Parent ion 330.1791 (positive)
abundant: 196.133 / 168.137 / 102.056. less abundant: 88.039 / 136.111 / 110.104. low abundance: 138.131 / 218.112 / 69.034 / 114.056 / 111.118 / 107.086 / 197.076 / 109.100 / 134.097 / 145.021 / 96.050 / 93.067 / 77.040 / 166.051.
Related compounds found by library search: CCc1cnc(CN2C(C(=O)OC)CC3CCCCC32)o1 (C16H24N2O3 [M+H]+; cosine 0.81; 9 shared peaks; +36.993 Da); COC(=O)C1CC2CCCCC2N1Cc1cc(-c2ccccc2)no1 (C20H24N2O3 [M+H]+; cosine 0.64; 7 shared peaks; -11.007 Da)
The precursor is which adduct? [M+Na]+
Candidate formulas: C16H25N3O3 (+0.9 ppm), C11H26ClN7O (+3.7 ppm), C9H22FN9O2 (+6.0 ppm), C12H21N9O (+9.7 ppm); 14 CHNOPSFCl formulas within 10 ppm
Give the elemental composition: C16H25N3O3
Assign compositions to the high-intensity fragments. 196.133 C11H18NO2+; 136.111 C7H15NNa+; 114.056 C5H8NO2+; 111.118 C8H15+; 107.086 C8H11+; 102.056 C4H8NO2+; 88.039 C3H6NO2+; 69.034 C4H5O+
What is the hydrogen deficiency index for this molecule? 6
Functional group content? ester, methoxy, tertiary amine, pyrrolidine
Which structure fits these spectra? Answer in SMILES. CCCc1noc(CN2C(C(=O)OC)CC3CCCCC32)n1
What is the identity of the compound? methyl 1-[(3-propyl-1,2,4-oxadiazol-5-yl)methyl]-octahydro-1H-indole-2-carboxylate
MS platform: Bruker timsTOF Pro 2
Energy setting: 40 eV
Collision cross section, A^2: 178.1
